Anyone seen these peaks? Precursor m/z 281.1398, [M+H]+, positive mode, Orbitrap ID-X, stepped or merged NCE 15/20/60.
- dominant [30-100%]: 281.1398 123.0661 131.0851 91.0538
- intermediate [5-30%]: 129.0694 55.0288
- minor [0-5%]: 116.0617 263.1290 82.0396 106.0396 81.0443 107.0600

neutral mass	280.1324
precursor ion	C16H17N4O+
fragments	131.0851 C10H11+; 123.0661 C5H7N4+; 91.0538 C7H7+
diagnostic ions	91.0538 = benzyl/tropylium
formula	C16H16N4O
rdbe	11
groups	amide; nitrile; benzene ring; pyrazole
smiles	Cn1cc(C#N)c(NC(=O)C2CCc3ccccc3C2)n1
